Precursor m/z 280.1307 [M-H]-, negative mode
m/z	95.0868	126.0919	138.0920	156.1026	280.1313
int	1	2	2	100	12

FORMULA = C13H19N3O4
RDBE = 6
SMILES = O=C(O)Cn1ccc(NC(=O)CCC2CCOCC2)n1
INSTRUMENT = Bruker timsTOF Pro 2
COLLISION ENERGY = 20/40/60 eV combined
CCS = 168.3
